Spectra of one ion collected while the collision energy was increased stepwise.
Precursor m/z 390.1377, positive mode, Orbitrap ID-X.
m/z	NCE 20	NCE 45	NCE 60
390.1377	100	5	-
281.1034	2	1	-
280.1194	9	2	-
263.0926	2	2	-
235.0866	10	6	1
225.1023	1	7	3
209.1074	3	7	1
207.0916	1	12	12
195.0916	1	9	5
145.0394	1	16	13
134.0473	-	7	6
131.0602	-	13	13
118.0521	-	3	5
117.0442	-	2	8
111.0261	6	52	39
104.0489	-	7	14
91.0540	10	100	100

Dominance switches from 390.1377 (C21H20N5OS+) to 91.0540 (C7H7+) across the collision energy range.
In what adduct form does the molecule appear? [M+H]+. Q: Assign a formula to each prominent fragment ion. 111.0261 C6H7S+; 91.0540 C7H7+. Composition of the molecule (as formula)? C21H19N5OS. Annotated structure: O=C(NCCc1cccs1)c1nnn(Cc2ccccc2)c1-c1ccncc1.
